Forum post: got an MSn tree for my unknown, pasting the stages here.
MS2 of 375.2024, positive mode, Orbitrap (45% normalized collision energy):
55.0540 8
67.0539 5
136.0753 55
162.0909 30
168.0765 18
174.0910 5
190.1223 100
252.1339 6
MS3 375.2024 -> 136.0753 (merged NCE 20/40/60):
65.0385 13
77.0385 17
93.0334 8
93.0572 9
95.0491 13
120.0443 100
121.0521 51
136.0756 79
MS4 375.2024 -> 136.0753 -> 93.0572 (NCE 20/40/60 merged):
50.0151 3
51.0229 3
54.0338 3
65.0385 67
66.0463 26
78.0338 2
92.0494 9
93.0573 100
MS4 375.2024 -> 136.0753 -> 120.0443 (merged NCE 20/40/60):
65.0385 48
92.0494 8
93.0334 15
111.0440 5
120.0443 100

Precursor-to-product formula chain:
C19H27N4O4+ -(C11H17N3O3)-> C8H10NO+ -(C2H3O)-> C6H7N+
C19H27N4O4+ -(C11H17N3O3)-> C8H10NO+ -(CH4)-> C7H6NO+
- Which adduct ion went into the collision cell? [M+H]+
- Which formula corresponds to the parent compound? C19H26N4O4
- What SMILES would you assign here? C1(=O)N(CC(=O)NC2CCN(c3ccccc3OC)CC2)C(=O)NC1(C)C
